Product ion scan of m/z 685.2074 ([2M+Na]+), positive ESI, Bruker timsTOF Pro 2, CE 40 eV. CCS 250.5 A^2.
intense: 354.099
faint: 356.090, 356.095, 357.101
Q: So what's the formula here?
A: C15H17N5O2S
